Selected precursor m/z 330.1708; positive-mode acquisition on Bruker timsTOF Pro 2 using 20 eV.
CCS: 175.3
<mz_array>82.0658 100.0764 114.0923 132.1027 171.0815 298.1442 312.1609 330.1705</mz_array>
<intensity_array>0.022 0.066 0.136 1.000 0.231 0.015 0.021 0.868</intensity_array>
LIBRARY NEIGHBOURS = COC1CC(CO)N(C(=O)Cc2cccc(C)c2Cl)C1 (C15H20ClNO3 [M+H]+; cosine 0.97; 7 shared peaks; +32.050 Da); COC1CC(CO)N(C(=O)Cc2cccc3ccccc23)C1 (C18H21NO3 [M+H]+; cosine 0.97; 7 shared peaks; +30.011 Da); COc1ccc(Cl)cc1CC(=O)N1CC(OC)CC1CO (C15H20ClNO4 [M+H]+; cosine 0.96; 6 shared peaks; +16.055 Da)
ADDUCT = [M+H]+
FORMULA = C19H23NO4
SMILES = C1C(OC)CN(C(=O)Cc2cccc3ccc(OC)cc23)C1CO
